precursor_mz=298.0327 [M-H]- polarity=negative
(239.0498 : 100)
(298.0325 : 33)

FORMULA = C11H13N3O3S2
SMILES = CCOCc1cccc(S(=O)(=O)Nc2nncs2)c1
NAME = 3-(ethoxymethyl)-N-(1,3,4-thiadiazol-2-yl)benzene-1-sulfonamide
INSTRUMENT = Bruker timsTOF Pro 2
COLLISION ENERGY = 20 eV
CCS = 164.4
